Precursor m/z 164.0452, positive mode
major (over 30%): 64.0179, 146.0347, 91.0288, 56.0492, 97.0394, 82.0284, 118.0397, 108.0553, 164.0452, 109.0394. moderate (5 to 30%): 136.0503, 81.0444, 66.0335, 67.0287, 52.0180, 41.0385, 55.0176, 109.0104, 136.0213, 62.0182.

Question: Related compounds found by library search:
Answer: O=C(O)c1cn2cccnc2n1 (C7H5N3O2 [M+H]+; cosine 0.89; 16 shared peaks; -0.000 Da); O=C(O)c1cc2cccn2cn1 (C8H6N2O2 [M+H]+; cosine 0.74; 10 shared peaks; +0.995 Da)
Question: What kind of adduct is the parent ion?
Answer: [M+H]+
Question: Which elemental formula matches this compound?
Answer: C7H5N3O2
Question: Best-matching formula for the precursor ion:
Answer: C7H6N3O2+
Question: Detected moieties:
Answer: carboxylic acid, pyrazole, pyrimidine
Question: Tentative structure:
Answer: O=C(O)c1cnn2cccnc12
Question: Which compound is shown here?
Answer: Pyrazolo[1,5-a]pyrimidine-3-carboxylic acid
Question: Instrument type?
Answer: Orbitrap ID-X
Question: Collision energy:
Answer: NCE 60
